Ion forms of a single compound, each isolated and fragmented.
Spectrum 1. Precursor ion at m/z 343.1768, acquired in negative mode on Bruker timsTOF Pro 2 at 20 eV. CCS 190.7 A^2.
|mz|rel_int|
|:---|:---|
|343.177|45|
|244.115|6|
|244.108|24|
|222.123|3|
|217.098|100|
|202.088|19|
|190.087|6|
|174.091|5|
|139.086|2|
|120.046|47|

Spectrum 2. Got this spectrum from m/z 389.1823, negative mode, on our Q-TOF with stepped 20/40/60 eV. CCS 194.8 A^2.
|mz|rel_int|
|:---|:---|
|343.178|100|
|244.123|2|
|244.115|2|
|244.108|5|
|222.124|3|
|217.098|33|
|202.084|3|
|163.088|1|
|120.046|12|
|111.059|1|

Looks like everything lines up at 344.1841 from 343.1768 as [M-H]-; 344.1841 from 389.1823 as [M+HCOO]- neutral.
{"formula": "C18H24N4O3", "fragments": "from the [M-H]- precursor, 244.108 C13H14N3O2-; 174.091 C11H12NO-; 120.046 C7H6NO-", "smiles": "CC(=O)NC(C)(C)c1noc(C(NC(=O)c2ccccc2)C(C)C)n1", "name": "N-{1-[3-(2-acetamidopropan-2-yl)-1,2,4-oxadiazol-5-yl]-2-methylpropyl}benzamide"}
